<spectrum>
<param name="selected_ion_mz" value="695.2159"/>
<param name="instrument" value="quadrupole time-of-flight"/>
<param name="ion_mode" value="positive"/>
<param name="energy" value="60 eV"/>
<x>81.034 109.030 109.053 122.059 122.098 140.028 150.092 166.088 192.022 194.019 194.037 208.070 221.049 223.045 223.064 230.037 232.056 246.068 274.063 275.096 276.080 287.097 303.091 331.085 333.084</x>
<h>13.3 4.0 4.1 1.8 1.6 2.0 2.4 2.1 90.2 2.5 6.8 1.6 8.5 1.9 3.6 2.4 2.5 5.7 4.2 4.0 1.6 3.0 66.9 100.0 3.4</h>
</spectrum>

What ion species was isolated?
[2M+H]+
Which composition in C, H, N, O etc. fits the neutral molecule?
C17H18ClN3O3
Structure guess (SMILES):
CN(C(=O)c1ccc(CN)o1)C1CCN(c2ccccc2Cl)C1=O
